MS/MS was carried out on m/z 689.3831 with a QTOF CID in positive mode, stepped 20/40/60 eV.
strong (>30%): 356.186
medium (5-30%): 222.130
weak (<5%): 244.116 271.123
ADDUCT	[2M+Na]+
FORMULA	C17H24FN5O
PRECURSOR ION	C34H48F2N10NaO2+
FRAGMENTS	356.186 C17H24FN5NaO+
RDBE	8
SMILES	CC(C)n1nnnc1CN(Cc1cccc(F)c1)CC1CCCO1
